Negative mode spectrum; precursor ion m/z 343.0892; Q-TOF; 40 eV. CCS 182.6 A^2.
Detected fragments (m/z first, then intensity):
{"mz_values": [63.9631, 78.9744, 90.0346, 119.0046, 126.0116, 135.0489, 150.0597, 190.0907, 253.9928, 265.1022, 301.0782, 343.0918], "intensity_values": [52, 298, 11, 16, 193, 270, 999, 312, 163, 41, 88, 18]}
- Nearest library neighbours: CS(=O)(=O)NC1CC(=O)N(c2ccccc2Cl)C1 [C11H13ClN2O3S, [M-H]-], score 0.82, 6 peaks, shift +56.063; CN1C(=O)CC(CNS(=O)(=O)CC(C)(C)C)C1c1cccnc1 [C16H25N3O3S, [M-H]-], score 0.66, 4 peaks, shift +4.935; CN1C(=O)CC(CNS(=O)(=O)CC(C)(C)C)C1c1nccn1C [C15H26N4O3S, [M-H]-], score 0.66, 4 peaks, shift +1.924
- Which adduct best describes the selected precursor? [M-H]-
- Proposed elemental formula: C15H21ClN2O3S
- Assign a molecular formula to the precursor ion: C15H20ClN2O3S-
- Count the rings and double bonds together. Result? 6
- Substructure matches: lactam; sulfonamide; benzene ring; aryl chloride
- In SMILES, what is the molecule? CC(C)(C)CS(=O)(=O)NC1CC(=O)N(c2ccccc2Cl)C1
